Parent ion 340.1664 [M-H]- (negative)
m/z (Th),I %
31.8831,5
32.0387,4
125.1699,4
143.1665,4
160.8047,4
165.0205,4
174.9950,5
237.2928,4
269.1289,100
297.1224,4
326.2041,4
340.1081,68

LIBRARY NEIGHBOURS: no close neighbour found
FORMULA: C19H23N3O3
GROUPS: alcohol, urea, benzene ring
SMILES: c1cccc2c1C(CO)(NC(=O)Nc1c(C)noc1C1CC1)CCC2
INSTRUMENT: Bruker timsTOF Pro 2
COLLISION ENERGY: stepped 20/40/60 eV
CCS: 204.9
